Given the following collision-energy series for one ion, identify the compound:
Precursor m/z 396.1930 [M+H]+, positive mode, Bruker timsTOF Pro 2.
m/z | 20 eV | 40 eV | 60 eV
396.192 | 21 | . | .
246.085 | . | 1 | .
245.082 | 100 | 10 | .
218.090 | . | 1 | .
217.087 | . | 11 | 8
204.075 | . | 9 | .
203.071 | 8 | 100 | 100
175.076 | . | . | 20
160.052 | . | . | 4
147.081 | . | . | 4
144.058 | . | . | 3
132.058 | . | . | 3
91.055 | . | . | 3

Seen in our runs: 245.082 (C14H13O4+) tops the low-energy scan, 203.071 (C12H11O3+) tops the high-energy scan.
1. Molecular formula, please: C22H25N3O4
2. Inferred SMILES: COc1ccc2c(C)c(CCC(=O)N3CCCCC3c3cn[nH]c3)c(=O)oc2c1
